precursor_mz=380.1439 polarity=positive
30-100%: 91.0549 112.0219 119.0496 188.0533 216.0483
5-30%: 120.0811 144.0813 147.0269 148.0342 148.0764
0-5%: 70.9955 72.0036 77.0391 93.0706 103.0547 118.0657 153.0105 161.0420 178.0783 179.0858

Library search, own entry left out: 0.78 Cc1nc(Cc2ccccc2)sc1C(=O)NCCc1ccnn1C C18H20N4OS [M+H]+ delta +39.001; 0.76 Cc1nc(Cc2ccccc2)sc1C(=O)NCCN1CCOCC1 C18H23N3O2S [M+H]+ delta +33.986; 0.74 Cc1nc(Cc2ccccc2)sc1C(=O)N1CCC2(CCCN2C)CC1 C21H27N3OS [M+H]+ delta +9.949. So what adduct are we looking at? [M+H]+. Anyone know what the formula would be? C21H21N3O2S. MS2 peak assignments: 216.0483 C12H10NOS+, 188.0533 C11H10NS+, 148.0764 C9H10NO+, 120.0811 C8H10N+, 119.0496 C8H7O+, 112.0219 C5H6NS+, 91.0549 C7H7+, 77.0391 C6H5+. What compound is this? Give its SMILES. c1ccc(CNC(=O)c2sc(Cc3ccccc3)nc2C)cc1C(=O)NC. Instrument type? Bruker timsTOF Pro 2. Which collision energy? 60 eV. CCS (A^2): 185.8.
